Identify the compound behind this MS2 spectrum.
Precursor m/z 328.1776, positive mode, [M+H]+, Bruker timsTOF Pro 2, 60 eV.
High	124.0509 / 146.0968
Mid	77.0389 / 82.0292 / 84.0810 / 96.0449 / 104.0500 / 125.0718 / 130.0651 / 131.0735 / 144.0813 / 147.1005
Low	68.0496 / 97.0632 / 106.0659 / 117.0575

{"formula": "C17H21N5O2", "smiles": "CN(C(=O)Cc1cnnn1C)C1CCCN(c2ccccc2)C1=O"}
